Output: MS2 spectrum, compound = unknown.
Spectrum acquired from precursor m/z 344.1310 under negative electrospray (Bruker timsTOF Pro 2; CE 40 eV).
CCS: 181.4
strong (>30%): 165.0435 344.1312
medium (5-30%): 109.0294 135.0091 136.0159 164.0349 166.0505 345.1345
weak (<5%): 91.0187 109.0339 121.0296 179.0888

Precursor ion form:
[M-H]-
Suggest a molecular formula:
C19H20FNO4
SMILES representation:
O=C(NCC1(c2ccc(F)cc2)CCOCC1)c1ccc(O)cc1O
